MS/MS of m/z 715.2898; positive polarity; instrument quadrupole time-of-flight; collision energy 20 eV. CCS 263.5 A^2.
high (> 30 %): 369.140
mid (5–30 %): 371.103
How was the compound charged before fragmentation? [2M+Na]+
Calc. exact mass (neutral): 346.1504
State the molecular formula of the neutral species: C16H21F3N2O3
Total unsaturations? 6
